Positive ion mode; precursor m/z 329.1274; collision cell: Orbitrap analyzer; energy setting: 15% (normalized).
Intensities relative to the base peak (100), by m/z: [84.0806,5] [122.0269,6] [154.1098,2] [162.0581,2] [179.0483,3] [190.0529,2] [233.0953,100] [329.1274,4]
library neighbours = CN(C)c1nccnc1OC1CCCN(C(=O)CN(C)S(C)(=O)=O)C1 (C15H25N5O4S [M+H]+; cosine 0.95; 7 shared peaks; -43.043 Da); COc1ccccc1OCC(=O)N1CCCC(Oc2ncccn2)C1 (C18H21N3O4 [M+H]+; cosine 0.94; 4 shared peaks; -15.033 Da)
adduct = [M+H]+
neutral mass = 328.1205
formula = C13H20N4O4S
fragments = 233.0953 C9H17N2O3S+; 179.0483 C5H11N2O3S+; 122.0269 C3H8NO2S+; 84.0806 C5H10N+
smiles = CN(CC(=O)N1CCCC(Oc2cccnn2)C1)S(C)(=O)=O
